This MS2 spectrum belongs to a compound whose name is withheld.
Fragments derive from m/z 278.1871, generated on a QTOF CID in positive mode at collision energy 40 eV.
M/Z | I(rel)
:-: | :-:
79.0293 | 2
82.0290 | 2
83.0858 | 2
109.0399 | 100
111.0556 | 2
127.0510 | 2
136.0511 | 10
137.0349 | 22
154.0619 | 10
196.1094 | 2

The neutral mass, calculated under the [M+H]+ assumption, is 278.1871 - 1.0073 = 277.1798 Da.
Mass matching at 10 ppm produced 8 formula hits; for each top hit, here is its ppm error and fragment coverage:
C8H23N9S +0.4 ppm, 5%
C15H23N3O2 +2.9 ppm, 100%
C10H24ClN7 +6.0 ppm, 96%
Since C15H23N3O2 explains more fragment intensity than any rival, it was chosen (+2.9 ppm, RDBE 6).
Which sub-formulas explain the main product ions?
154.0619 C6H8N3O2+, loss of C9H16
137.0349 C6H5N2O2+, loss of C9H19N
136.0511 C6H6N3O+, loss of C9H18O
109.0399 C5H5N2O+, loss of C10H19NO
Substructure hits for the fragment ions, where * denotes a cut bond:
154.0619 *N(*)C(=O)c1cncc(OC)n1
137.0349 *C(=O)c1cncc(OC)n1
109.0399 *c1cncc(OC)n1
Answer: C15H23N3O2, COc1cncc(C(=O)N(C(C)C)C2CCCCC2)n1
